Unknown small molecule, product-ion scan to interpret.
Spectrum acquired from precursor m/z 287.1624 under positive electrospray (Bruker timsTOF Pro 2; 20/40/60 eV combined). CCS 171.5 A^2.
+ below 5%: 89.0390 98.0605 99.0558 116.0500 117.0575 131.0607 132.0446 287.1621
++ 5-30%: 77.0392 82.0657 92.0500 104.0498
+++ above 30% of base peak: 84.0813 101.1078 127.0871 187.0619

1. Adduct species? [M+H]+
2. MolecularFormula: C14H18N6O
3. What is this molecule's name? (2S,3S)-3-amino-2-methyl-N-(2-phenyl-2H-1,2,3-triazol-4-yl)pyrrolidine-1-carboxamide
4. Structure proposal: CC1C(N)CCN1C(=O)Nc1cnn(-c2ccccc2)n1
